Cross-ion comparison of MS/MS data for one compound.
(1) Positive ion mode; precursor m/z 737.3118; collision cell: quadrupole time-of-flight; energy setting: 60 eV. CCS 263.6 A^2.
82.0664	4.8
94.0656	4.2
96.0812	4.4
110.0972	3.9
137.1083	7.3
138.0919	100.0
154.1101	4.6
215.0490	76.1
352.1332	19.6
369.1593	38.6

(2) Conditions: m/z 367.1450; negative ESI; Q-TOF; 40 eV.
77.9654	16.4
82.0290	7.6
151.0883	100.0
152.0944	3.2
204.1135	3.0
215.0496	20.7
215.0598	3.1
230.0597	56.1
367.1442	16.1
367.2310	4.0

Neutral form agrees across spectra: 368.1523 from 737.3118 as [2M+H]+, 368.1523 from 367.1450 as [M-H]-.
Chemical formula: C16H24N4O4S
Formula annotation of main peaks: from the [M-H]- precursor, 230.0597 C8H12N3O3S-, 215.0496 C8H11N2O3S-, 151.0883 C8H11N2O-, 82.0290 C4H4NO-, 77.9654 NO2S-
Structure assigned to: 1-(oxan-4-yl)-N-{6-oxo-5-azaspiro[3.5]nonan-9-yl}-1H-pyrazole-4-sulfonamide
Predicted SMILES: O=C1CCC(NS(=O)(=O)c2cnn(C3CCOCC3)c2)C2(CCC2)N1
